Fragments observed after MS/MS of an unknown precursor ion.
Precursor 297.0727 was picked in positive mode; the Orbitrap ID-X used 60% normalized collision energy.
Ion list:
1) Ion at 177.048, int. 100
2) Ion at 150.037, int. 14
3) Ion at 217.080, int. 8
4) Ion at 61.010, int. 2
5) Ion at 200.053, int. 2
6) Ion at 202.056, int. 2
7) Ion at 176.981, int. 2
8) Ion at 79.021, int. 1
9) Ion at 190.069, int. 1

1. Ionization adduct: [M+H]+
2. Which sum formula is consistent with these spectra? C13H16N2O2S2
3. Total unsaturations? 7
4. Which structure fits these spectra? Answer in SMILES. Cc1cccc2nc(N3CCC(S(C)(=O)=O)C3)sc12
